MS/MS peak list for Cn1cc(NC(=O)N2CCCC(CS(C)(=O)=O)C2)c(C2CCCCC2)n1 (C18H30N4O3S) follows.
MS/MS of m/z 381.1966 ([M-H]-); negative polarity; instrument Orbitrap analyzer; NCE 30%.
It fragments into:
78.985 (100, CH3O2S-), 381.196 (12, C18H29N4O3S-), 63.962 (9, O2S-), 178.134 (7, C10H16N3-), 176.074 (4, C7H14NO2S-), 222.124 (3), 95.025 (3)
